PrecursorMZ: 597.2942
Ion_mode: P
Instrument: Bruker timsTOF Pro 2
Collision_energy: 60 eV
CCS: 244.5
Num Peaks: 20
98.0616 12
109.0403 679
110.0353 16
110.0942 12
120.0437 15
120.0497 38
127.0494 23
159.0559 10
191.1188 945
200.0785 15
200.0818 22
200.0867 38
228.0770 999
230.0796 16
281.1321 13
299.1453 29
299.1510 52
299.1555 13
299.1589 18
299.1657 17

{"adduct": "[2M+H]+", "formula": "C16H18N4O2", "fragments": "299.1510 C16H19N4O2+, 228.0770 C12H10N3O2+, 191.1188 C11H15N2O+, 109.0403 C5H5N2O+", "rdbe": "10", "smiles": "Cc1cc(C(=O)Nc2cccc(C(=O)N3CCCC3)c2)[nH]n1"}
